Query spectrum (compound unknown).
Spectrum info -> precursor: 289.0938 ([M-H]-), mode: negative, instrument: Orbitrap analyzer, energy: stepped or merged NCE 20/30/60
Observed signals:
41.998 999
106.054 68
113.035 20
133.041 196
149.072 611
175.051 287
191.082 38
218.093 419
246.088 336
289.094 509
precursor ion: C13H13N4O4-
formula: C13H14N4O4
rdbe: 9
groups: amide; imide; urea; benzene ring
smiles: CC(=O)Nc1ccc(NC(=O)CN2CC(=O)NC2=O)cc1
